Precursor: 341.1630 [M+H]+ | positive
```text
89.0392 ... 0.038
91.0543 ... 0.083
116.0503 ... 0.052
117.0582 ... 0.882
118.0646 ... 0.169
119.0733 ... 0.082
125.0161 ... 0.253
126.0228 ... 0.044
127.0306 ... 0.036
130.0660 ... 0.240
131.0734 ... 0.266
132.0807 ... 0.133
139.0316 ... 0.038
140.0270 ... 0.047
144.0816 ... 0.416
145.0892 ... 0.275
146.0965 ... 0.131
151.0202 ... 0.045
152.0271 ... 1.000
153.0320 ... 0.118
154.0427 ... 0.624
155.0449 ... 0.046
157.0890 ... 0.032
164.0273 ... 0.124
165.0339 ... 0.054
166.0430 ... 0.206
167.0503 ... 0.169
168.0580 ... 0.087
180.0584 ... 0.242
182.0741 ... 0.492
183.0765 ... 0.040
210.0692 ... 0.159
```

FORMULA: C17H25ClN2O3
FRAGMENTS: 154.0427 C8H9ClN+; 152.0271 C8H7ClN+; 117.0582 C8H7N+
DIAGNOSTIC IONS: 125.0161 = chlorobenzyl
SMILES: CC(C)C(C)(O)C(=O)NCc1cc(Cl)ccc1N1CCOCC1
INSTRUMENT: Bruker timsTOF Pro 2
COLLISION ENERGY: 60 eV
CCS: 178.6
